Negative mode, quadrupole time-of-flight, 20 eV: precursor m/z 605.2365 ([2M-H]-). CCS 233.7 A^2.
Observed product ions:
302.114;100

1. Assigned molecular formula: C15H17N3O4
2. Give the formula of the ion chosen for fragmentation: C30H33N6O8-
3. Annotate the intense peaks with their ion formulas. 302.114 C15H16N3O4-
4. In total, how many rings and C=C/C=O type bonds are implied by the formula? 9
